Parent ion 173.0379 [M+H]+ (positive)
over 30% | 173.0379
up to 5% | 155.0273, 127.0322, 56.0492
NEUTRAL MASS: 172.0306
FORMULA: C6H8N2O2S
GROUPS: carboxylic acid; thiazole
SMILES: CCNc1nc(C(=O)O)cs1
INSTRUMENT: Orbitrap ID-X
COLLISION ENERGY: 20% (normalized)
